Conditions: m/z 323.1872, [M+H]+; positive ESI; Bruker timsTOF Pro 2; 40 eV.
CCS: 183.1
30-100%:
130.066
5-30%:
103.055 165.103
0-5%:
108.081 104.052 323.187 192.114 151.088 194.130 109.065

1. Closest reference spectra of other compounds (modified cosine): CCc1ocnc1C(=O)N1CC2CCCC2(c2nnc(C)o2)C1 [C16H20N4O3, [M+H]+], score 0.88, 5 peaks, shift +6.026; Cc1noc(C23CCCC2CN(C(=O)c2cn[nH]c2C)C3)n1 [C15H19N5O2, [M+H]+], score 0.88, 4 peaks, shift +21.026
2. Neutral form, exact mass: 322.1794
3. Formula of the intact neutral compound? C19H22N4O
4. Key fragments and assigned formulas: 165.103 C9H13N2O+, 130.066 C9H8N+, 108.081 C7H10N+, 103.055 C8H7+
5. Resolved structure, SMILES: Cc1nnc(C23CCCC2CN(Cc2ccc(C#N)cc2C)C3)o1
